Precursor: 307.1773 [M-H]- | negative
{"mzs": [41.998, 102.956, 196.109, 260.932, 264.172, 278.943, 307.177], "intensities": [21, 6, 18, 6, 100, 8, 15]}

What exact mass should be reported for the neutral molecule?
308.1848
What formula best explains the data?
C15H24N4O3
Ion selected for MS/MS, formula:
C15H23N4O3-
Unsaturation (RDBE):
6
Please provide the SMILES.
CC(C)(C)n1cc(CNC(=O)NCC2CCC2)c(=O)[nH]c1=O
Instrument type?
Orbitrap ID-X
Energy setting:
15% (normalized)
